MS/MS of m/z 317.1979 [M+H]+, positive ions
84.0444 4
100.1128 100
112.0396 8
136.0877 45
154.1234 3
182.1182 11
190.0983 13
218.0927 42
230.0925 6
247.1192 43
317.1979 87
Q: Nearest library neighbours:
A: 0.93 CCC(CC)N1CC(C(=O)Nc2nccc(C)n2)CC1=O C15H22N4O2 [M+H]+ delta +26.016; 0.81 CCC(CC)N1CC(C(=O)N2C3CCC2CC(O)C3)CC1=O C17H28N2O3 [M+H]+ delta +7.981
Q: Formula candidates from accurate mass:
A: C17H24N4O2 (+2.2 ppm), C11H26F2N4O4 (-5.0 ppm), C10H21FN10O (+7.1 ppm), C14H28N4O2S (-8.5 ppm); 18 CHNOPSFCl formulas within 10 ppm
Q: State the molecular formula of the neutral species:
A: C17H24N4O2
Q: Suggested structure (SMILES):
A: CCC(CC)N1CC(C(=O)Nc2nccnc2C2CC2)CC1=O
Q: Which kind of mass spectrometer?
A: Bruker timsTOF Pro 2
Q: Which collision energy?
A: 20 eV
Q: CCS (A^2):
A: 172.8
